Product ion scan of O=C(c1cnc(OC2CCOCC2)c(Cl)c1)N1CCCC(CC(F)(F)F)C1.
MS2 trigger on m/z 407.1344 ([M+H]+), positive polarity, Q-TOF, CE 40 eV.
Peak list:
DOMINANT | 155.9853,323.0777
INTERMEDIATE | 158.0007,166.0847,168.1000
MINOR | 303.0708
